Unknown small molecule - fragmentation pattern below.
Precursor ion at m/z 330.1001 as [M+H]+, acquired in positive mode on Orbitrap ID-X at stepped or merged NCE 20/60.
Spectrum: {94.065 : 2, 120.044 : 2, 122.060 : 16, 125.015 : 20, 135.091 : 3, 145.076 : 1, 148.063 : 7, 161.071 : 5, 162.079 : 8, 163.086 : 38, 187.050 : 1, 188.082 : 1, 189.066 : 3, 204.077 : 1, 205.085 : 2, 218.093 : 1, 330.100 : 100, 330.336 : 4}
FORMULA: C17H16ClN3O2
SMILES: c1(CNC(=O)c2cc3c(=O)n(C)ccc3n2C)cccc(Cl)c1
NAME: N-[(3-CHLOROPHENYL)METHYL]-1,5-DIMETHYL-4-OXO-1H,4H,5H-PYRROLO[3,2-C]PYRIDINE-2-CARBOXAMIDE
